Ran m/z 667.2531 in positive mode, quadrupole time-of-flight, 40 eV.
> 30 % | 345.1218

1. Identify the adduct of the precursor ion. [2M+Na]+
2. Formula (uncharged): C19H18N2O3
3. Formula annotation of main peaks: 345.1218 C19H18N2NaO3+
